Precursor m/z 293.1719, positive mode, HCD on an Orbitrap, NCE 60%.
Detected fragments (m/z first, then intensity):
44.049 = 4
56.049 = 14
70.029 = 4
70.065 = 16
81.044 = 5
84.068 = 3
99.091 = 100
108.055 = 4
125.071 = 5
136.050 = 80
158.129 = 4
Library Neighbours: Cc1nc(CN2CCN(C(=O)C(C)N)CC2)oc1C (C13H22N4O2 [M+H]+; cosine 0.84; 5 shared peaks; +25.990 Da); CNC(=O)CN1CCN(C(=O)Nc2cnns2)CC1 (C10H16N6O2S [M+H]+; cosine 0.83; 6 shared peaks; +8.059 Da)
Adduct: [M+H]+
Neutral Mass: 292.1648
Formula: C13H20N6O2
Fragments: 136.050 C6H6N3O+; 125.071 C6H9N2O+; 99.091 C5H11N2+; 70.065 C4H8N+; 56.049 C3H6N+
Smiles: CNC(=O)CN1CCN(C(=O)Nc2ccnnc2C)CC1
